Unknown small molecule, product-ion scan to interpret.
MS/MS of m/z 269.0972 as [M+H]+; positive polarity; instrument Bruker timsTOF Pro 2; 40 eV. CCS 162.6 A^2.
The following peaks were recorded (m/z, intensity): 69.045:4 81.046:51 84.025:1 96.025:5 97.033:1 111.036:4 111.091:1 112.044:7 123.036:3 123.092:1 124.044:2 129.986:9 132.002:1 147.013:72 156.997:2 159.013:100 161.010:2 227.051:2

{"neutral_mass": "268.0891", "precursor_ion": "C12H15ClFN4+", "fragments": "159.013 C6H5ClFN2+; 147.013 C5H5ClFN2+; 129.986 C5H2ClFN+; 112.044 C5H5FN2+; 81.046 C4H5N2+", "formula": "C12H14ClFN4", "rdbe": "7", "groups": "aniline nitrogen; pyridine; pyrazole; aryl fluoride; aryl chloride", "smiles": "CC(C)n1cc(CNc2ncc(F)cc2Cl)cn1"}
